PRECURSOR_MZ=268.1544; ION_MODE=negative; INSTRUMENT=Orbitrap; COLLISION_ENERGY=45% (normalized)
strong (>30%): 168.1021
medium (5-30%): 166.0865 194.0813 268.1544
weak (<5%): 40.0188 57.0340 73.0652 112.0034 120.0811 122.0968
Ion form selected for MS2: [M-H]-. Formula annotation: C14H23NO4. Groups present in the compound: carboxylic acid; carbamate; pyrrolidine. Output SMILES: CC(C)(C)OC(=O)N1C(C(=O)O)CC2CCCCC21.
